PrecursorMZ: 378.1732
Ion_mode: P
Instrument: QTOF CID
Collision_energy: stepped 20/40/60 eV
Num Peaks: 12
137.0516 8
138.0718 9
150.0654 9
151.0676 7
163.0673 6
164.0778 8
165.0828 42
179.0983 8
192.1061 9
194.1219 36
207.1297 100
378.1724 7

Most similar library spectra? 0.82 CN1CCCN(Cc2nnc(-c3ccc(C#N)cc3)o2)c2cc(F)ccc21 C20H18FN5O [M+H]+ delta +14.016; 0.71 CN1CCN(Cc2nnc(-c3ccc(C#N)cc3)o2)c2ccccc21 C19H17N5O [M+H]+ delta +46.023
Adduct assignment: [M+H]+
Monoisotopic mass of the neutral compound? 377.1652
Formula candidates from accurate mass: C23H24ClN3 (+0.1 ppm), C21H20FN5O (+1.9 ppm), C12H24ClN9O3 (-8.3 ppm); 72 CHNOPSFCl formulas within 10 ppm
What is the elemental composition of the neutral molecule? C21H20FN5O
Write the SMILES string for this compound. CCCN1CCN(Cc2nnc(-c3ccc(C#N)cc3)o2)c2cc(F)ccc21
